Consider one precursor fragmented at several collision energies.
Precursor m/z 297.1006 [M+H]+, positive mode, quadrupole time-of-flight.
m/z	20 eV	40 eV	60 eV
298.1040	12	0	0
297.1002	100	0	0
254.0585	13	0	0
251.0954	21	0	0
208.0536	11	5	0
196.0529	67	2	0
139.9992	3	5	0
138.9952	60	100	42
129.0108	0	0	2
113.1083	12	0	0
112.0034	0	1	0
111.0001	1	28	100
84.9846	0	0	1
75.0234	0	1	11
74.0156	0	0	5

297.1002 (C14H18ClN2O3+) is most intense at low collision energy but is overtaken by 111.0001 (C6H4Cl+) at high collision energy.
- What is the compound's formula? C14H17ClN2O3
- Please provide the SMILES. O=C(O)CN1CCCN(C(=O)c2ccc(Cl)cc2)CC1
- Which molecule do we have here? 2-[4-(4-chlorobenzoyl)-1,4-diazepan-1-yl]acetic acid
